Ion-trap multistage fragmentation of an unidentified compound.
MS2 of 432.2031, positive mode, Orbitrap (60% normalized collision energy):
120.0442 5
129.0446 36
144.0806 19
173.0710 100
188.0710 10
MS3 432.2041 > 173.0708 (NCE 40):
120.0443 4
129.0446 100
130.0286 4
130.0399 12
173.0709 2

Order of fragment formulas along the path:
C24H26N5O3+ -(C14H17N3O2)-> C10H9N2O+
{"adduct": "[M+H]+", "formula": "C24H25N5O3", "class": "Organic acids and derivatives / Carboxylic acids and derivatives", "smiles": "CC(NC(=O)C(C)n1cnc2ccccc2c1=O)C(=O)NCCc1c[nH]c2ccccc12", "name": "(2S)-N-[2-(1H-indol-3-yl)ethyl]-2-[2-(4-oxoquinazolin-3-yl)propanoylamino]propanamide"}
